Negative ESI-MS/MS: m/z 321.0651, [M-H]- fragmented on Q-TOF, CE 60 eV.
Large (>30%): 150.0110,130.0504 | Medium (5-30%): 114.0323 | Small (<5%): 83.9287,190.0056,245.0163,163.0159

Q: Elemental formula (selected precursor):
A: C15H14ClN2O4-
Q: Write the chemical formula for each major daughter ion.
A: 190.0056 C10H5ClNO-, 150.0110 C8H5ClN-, 130.0504 C5H8NO3-, 114.0323 C5H6O3-
Q: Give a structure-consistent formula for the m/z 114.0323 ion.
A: C5H6O3-
Q: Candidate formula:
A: C15H15ClN2O4
Q: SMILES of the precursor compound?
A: O=C(O)C1COCCN1C(=O)Cn1ccc2ccc(Cl)cc21
